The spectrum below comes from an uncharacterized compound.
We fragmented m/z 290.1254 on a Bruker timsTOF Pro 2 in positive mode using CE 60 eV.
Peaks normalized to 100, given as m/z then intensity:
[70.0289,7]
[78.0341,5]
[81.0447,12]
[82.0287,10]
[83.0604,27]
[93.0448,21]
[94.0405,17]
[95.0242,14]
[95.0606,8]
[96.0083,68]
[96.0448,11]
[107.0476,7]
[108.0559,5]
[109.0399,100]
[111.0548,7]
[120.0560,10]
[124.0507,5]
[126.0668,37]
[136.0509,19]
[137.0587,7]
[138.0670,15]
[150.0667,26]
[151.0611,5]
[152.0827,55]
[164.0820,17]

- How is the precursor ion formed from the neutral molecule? [M+H]+
- Neutral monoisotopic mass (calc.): 289.1175
- Precursor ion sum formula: C13H16N5O3+
- Which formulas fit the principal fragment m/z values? 152.0827 C7H10N3O+, 126.0668 C5H8N3O+, 109.0399 C5H5N2O+, 96.0083 C4H2NO2+, 83.0604 C4H7N2+
- Note: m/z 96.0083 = C4H2NO2+
- Neutral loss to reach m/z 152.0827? C6H6N2O2
- Proposed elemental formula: C13H15N5O3
- What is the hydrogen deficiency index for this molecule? 9
- Groups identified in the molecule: amide, methoxy, aniline nitrogen, piperazine, pyrimidine
- Molecular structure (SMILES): n1occc1C(=O)N1CCN(c2nccc(OC)n2)CC1
